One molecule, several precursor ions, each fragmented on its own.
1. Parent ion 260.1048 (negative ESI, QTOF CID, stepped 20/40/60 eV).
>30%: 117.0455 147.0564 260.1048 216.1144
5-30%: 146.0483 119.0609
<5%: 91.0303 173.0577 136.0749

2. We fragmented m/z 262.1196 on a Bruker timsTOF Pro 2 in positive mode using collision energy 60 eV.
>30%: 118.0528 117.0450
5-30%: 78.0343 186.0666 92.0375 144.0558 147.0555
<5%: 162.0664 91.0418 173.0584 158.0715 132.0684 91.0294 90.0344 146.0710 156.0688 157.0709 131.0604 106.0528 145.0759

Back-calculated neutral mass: 261.1121 from 260.1048 as [M-H]-, 261.1123 from 262.1196 as [M+H]+.
{"formula": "C13H15N3O3", "fragments": "from the [M+H]+ precursor, 186.0666 C10H8N3O+, 144.0558 C8H6N3+, 118.0528 C7H6N2+, 117.0450 C7H5N2+, 78.0343 C5H4N+", "smiles": "CC(C)C(NC(=O)c1ccc2nccn2c1)C(=O)O", "name": "(2S)-2-({imidazo[1,2-a]pyridin-6-yl}formamido)-3-methylbutanoic acid"}
